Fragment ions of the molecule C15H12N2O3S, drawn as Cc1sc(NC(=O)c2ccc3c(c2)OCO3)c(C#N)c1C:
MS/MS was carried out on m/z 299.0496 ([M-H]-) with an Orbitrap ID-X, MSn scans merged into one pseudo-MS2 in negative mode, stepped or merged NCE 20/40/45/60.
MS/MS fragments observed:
Big peaks (30-100%): 65.0144 93.0345 150.0257 271.0545 299.0495
Mid-size peaks (5-30%): 116.0382 117.0459 121.0292 124.0223
Small peaks (0-5%): 57.9755 123.0149 149.0179 151.0332
